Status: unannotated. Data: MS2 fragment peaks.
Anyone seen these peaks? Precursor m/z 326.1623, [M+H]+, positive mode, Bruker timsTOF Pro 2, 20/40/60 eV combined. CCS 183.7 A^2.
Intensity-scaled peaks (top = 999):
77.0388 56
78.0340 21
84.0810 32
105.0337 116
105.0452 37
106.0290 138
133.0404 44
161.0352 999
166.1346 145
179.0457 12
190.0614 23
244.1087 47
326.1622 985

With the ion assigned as [M+H]+, the free molecule has mass 326.1623 - 1.0073 = 325.1550.
Accurate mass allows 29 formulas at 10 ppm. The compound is C17H19N5O2 (+3.5 ppm, 11 rings plus double bonds).
Major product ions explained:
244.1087 C13H14N3O2+, loss of C4H6N2
166.1346 C9H16N3+, loss of C8H4N2O2
161.0352 C8H5N2O2+, loss of C9H15N3
133.0404 C7H5N2O+, loss of C10H15N3O
105.0452 C6H5N2+, loss of C11H15N3O2
84.0810 C5H10N+, loss of C12H10N4O2; tetrahydropyridinium (piperidine type)
Verdict: Cc1n[nH]cc1C1CCN(C(=O)c2cc(-c3ccco3)[nH]n2)CC1 (formula C17H19N5O2).
